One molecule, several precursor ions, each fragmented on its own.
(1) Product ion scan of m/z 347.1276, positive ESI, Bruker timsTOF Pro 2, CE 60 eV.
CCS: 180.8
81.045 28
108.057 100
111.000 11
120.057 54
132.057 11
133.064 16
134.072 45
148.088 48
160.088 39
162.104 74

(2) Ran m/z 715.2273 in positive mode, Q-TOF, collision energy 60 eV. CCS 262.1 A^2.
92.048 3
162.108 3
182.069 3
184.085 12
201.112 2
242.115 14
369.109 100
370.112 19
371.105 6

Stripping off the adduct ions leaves 346.1203 from 347.1276 as [M+H]+, 346.1190 from 715.2273 as [2M+Na]+.
- Which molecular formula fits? C17H19ClN4O2
- Which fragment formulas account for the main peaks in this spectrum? from the [M+H]+ precursor, 134.072 C7H8N3+; 111.000 C6H4Cl+; 81.045 C4H5N2+
- SMILES: O=C(COc1ccccc1Cl)NCC1CCCN1c1cccnn1
